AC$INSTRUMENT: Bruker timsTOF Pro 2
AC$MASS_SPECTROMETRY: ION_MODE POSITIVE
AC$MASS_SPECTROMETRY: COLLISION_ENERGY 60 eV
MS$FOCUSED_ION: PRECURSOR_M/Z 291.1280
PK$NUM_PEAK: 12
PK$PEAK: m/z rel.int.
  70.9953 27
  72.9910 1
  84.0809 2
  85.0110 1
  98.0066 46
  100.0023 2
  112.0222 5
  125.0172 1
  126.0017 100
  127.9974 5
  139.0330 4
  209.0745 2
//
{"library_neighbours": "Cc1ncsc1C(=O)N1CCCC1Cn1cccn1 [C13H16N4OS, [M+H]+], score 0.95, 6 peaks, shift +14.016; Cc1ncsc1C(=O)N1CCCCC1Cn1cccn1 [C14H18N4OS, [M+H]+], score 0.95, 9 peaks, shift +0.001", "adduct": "[M+H]+", "formula": "C14H18N4OS", "precursor_ion": "C14H19N4OS+", "smiles": "O=C(c1scnc1C)N1CCCC1Cn1cc(C)cn1"}
